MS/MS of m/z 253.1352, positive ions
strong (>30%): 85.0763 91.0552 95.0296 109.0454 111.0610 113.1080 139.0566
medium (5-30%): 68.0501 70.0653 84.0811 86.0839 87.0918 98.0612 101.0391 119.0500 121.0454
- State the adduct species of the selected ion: [M+H]+
- Chemical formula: C13H17FN2O2
- Structurally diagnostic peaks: 109.0454 = fluorobenzyl
- What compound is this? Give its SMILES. CC(Oc1ccccc1F)C(=O)N1CCNCC1
- Instrument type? Bruker timsTOF Pro 2
- Collision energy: 40 eV
- CCS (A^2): 153.0
